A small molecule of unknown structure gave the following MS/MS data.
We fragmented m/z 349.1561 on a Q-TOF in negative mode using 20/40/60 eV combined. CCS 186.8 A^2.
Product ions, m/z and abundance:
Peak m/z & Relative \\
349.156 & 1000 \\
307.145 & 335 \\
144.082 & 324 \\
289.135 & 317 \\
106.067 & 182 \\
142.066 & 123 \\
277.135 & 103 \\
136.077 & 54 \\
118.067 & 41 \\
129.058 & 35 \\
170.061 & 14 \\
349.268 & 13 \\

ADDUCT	[M-H]-
FORMULA	C21H22N2O3
SMILES	CC(=O)OCCc1cccc(NC(=O)Cc2c[nH]c3cccc(C)c23)c1
NAME	2-{3-[2-(4-methyl-1H-indol-3-yl)acetamido]phenyl}ethyl acetate
